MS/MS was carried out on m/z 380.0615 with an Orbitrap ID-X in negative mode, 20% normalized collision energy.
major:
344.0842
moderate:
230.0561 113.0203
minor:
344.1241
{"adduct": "[M+Cl]-", "neutral_mass": "345.0925", "formula": "C17H13F2N3O3", "fragments": "344.0842 C17H12F2N3O3-; 113.0203 C6H3F2-", "neutral_losses": "ClH (hydrogen chloride) to 344.0842", "rdbe": "12", "groups": "ester, amide, benzene ring, pyridine, pyrazole, aryl fluoride", "smiles": "CCOC(=O)c1cnn2ccc(NC(=O)c3c(F)cccc3F)cc12"}
